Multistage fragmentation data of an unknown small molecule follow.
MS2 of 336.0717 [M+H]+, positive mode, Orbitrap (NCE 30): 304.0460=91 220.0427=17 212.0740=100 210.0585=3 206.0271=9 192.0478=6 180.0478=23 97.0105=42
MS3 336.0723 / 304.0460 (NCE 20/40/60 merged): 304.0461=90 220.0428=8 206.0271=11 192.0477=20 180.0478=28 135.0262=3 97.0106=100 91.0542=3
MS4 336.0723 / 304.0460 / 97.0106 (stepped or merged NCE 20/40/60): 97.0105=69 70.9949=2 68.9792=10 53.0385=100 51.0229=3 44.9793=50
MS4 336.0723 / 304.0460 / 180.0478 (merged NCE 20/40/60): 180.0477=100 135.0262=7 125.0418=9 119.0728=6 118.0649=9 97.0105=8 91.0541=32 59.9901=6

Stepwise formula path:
C16H18NO3S2+, minus CH4O gives C15H14NO2S2+, minus C10H9NO2S gives C5H5S+
C16H18NO3S2+, minus CH4O gives C15H14NO2S2+, minus C6H4OS gives C9H10NOS+
FORMULA	C16H17NO3S2
SMILES	COC(=O)c1c(NC(=O)Cc2cccs2)sc2c1CCCC2
